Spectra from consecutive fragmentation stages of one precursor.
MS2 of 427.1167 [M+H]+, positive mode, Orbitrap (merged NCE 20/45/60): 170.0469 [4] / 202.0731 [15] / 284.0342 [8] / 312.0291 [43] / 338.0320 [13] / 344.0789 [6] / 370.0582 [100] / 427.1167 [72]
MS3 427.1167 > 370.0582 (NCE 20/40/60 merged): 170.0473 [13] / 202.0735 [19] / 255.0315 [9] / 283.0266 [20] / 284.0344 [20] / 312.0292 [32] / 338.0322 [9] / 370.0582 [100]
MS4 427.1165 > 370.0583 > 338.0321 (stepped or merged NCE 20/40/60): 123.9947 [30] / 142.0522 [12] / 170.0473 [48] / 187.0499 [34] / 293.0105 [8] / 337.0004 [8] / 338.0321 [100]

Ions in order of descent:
C21H20ClN4O4+ -(C3H7N)-> C18H13ClN3O4+ -(CH4O)-> C17H9ClN3O3+
Which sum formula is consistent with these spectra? C21H19ClN4O4. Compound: Lenvatinib. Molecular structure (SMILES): COc1cc2nccc(Oc3ccc(NC(=O)NC4CC4)c(Cl)c3)c2cc1C(N)=O.
